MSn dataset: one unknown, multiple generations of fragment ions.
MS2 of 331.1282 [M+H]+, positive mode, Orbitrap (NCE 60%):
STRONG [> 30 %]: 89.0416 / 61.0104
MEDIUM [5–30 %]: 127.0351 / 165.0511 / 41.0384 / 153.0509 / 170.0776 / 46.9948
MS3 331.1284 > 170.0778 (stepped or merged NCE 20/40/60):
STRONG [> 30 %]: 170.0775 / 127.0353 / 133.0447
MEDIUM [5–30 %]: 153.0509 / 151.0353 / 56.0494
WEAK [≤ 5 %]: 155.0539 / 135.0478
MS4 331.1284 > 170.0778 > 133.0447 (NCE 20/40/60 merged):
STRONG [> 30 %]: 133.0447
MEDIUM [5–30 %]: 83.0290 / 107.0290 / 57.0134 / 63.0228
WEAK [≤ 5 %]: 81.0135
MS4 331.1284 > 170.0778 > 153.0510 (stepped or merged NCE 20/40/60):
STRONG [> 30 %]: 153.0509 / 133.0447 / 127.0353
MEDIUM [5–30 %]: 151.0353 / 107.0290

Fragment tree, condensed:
C15H21F2N2O2S+ -(C6H11NO2S)-> C9H10F2N+ -(FH4N)-> C9H6F+
C15H21F2N2O2S+ -(C6H11NO2S)-> C9H10F2N+ -(H3N)-> C9H7F2+
Formula: C15H20F2N2O2S
Smiles: CSCC(C)NC(=O)NC1CCOC1c1ccc(F)c(F)c1
